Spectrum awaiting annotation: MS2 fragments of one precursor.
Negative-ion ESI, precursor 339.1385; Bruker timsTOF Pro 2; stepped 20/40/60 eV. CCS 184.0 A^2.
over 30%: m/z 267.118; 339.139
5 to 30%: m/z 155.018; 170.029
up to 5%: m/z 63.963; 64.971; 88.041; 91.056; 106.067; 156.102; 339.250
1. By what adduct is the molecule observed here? [M-H]-
2. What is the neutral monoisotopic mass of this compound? 340.1457
3. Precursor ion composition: C16H23N2O4S-
4. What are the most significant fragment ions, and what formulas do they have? 267.118 C13H19N2O2S-; 170.029 C7H8NO2S-; 155.018 C7H7O2S-; 106.067 C7H8N-
5. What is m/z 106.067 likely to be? C7H8N-
6. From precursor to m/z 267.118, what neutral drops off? C3H4O2
7. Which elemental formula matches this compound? C16H24N2O4S
8. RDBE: 6
9. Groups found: amide; methoxy; sulfonamide; benzene ring; piperidine
10. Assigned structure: COCC(=O)N1CCCC(CNS(=O)(=O)c2ccc(C)cc2)C1
